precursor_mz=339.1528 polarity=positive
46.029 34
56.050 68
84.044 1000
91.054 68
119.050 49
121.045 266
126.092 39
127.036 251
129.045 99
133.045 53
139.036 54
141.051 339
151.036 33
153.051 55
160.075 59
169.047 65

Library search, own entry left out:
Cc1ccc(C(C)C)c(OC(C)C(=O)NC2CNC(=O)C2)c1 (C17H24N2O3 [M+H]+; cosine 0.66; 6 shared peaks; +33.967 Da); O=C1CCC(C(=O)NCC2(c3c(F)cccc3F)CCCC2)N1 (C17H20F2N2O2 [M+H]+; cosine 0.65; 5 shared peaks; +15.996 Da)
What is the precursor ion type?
[M+H]+
Formula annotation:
C17H20F2N2O3
Formula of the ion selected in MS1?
C17H21F2N2O3+
SMILES:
CC(C)N1C(=O)CCC1C(=O)NC1(c2c(F)cccc2F)COC1
Any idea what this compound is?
(2S)-N-[3-(2,6-difluorophenyl)oxetan-3-yl]-5-oxo-1-(propan-2-yl)pyrrolidine-2-carboxamide
Instrument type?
Orbitrap ID-X
Energy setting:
60% (normalized)
